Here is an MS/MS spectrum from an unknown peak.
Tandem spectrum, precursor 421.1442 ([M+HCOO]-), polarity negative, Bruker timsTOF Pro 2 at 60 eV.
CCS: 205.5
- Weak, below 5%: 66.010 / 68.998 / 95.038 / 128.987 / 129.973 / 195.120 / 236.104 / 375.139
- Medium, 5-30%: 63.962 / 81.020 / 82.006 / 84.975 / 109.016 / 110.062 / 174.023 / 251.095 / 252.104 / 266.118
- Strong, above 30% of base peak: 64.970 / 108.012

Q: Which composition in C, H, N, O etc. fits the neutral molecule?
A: C19H24N2O4S
Q: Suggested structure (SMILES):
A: CC(NC(=O)c1coc(S(=O)(=O)N(C)C)c1)c1ccc2c(c1)CCCC2
